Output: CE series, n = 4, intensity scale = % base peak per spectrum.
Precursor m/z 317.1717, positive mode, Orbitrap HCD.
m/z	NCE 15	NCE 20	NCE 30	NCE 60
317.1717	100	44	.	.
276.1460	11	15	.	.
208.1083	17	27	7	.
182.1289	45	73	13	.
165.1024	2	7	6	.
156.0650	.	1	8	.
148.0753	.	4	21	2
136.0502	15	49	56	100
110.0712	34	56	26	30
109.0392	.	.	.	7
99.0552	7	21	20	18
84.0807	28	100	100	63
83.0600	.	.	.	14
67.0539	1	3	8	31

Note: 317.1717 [C15H21N6O2+] is the top peak at low CE, replaced by 136.0502 [C6H6N3O+] once the energy is high.
Which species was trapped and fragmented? [M+H]+
Product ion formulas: 208.1083 C10H14N3O2+, 182.1289 C9H16N3O+, 148.0753 C9H10NO+, 136.0502 C6H6N3O+, 110.0712 C5H8N3+, 99.0552 C4H7N2O+, 84.0807 C5H10N+, 83.0600 C4H7N2+
MolecularFormula: C15H20N6O2
Inferred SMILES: Cc1ncc(NC(=O)NC2CCCC2Oc2cnn(C)c2)cn1
